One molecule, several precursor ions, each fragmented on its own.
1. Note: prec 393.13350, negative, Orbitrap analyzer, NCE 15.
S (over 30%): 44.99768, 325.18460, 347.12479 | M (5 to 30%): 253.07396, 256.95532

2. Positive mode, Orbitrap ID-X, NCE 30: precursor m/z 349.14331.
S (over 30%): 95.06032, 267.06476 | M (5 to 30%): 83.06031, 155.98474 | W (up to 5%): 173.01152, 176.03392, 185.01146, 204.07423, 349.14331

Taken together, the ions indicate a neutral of 348.1353 from 393.13350 as [M+HCOO]-, 348.1360 from 349.14331 as [M+H]+.
- Formula: C17H21ClN4O2
- Formula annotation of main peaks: from the [M+HCOO]- precursor, 253.07396 C13H9N4O2-
- Proposed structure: Cc1[nH]ncc1CNC(=O)c1cnc(OC2CCCCC2)c(Cl)c1
